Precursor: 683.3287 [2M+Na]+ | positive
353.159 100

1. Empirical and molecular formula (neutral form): C17H22N4O3
2. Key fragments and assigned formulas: 353.159 C17H22N4NaO3+
3. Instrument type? Bruker timsTOF Pro 2
4. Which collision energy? 60 eV
5. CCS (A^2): 257.4
